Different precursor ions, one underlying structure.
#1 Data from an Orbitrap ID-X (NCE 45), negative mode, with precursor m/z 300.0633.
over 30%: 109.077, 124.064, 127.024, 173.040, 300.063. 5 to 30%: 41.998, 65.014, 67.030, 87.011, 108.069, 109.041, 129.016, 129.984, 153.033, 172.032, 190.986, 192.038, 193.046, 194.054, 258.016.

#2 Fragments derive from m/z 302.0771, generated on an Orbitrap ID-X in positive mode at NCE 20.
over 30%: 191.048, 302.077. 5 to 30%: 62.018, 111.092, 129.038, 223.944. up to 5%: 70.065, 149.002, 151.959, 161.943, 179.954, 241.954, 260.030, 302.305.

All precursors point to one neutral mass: 301.0706 from 300.0633 as [M-H]-, 301.0698 from 302.0771 as [M+H]+.
Q: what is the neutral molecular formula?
C12H13F2N3O2S
Propose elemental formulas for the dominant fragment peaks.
from the [M-H]- precursor, 190.986 C6H3F2NO2S-; 173.040 C6H9N2O2S-; 109.077 C6H9N2-; 108.069 C6H8N2-; 65.014 C3HN2-
Translate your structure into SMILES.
CC(C)n1cnc(S(=O)(=O)Nc2ccc(F)c(F)c2)c1
